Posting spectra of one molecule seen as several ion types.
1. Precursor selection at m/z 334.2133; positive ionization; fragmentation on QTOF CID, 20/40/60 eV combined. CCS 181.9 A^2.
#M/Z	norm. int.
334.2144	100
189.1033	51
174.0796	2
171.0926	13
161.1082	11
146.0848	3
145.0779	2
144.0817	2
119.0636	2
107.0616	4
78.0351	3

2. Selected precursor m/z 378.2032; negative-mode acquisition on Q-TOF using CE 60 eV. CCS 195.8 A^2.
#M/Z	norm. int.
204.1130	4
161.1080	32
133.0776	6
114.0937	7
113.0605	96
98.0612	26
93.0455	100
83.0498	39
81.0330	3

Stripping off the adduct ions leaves 333.2060 from 334.2133 as [M+H]+, 333.2050 from 378.2032 as [M+HCOO]-.
Question: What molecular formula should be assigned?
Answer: C18H27N3O3
Question: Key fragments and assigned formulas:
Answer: from the [M+H]+ precursor, 189.1033 C11H13N2O+, 171.0926 C11H11N2+, 161.1082 C10H13N2+, 107.0616 C6H7N2+
Question: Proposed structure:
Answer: CC1CN(c2ccccn2)CC1C(=O)NCC1(CO)CCOCC1
